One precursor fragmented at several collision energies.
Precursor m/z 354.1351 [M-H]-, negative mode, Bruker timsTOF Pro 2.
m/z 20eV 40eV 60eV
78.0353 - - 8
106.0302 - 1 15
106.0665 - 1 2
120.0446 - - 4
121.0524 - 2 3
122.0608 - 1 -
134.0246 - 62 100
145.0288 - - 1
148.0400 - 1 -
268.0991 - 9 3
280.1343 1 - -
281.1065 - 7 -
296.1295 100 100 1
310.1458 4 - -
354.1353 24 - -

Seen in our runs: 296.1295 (C18H18NO3-) tops the low-energy scan, 134.0246 (C7H4NO2-) tops the high-energy scan.
Can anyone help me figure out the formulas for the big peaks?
296.1295 C18H18NO3-; 134.0246 C7H4NO2-
Based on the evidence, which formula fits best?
C20H21NO5
Annotation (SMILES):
O=C(Cc1ccc2c(c1)CCCO2)N(C)c1ccc(OCC(=O)O)cc1
Name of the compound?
2-{4-[2-(3,4-dihydro-2H-1-benzopyran-6-yl)-N-methylacetamido]phenoxy}acetic acid
